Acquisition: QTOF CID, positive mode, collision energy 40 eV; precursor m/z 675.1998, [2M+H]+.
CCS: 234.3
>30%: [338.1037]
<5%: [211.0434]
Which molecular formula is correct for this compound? C14H18F3NO3S
